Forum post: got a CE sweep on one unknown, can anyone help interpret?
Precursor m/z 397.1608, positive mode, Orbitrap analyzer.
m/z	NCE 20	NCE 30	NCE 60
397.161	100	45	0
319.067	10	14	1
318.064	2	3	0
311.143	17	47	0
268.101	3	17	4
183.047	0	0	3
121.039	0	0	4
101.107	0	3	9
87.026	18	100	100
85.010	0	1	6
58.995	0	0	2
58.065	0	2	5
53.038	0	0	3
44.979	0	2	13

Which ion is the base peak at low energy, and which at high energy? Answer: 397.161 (C19H29N2O3S2+) and 87.026 (C4H7S+), respectively.
Q: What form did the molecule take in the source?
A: [M+H]+
Q: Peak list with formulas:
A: 311.143 C15H23N2O3S+, 268.101 C13H18NO3S+, 87.026 C4H7S+, 44.979 CHS+
Q: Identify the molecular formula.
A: C19H28N2O3S2
Q: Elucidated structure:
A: C1CC(N2CCCN(C(=O)CCc3ccc(S(C)(=O)=O)cc3)CC2)CS1
